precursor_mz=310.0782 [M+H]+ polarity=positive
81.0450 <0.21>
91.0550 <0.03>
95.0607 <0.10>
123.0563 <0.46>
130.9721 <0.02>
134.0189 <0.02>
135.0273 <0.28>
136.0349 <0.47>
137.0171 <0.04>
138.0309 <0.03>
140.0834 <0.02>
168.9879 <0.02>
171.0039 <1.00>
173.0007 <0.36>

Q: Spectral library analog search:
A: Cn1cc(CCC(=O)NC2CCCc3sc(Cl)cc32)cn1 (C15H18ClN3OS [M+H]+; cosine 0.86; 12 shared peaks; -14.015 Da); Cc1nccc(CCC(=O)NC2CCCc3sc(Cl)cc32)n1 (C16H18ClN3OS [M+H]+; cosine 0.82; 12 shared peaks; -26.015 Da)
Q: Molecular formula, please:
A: C14H16ClN3OS
Q: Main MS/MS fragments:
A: 171.0039 C8H8ClS+; 136.0349 C8H8S+; 135.0273 C8H7S+; 95.0607 C5H7N2+; 81.0450 C4H5N2+
Q: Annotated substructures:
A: amide, thiophene, imidazole, aryl chloride
Q: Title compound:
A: N-(2-chloro-4,5,6,7-tetrahydro-1-benzothiophen-4-yl)-3-(1H-imidazol-4-yl)propanamide
Q: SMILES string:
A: O=C(CCc1c[nH]cn1)NC1CCCc2sc(Cl)cc21
Q: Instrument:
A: Bruker timsTOF Pro 2
Q: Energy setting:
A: 40 eV
Q: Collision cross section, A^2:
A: 178.0
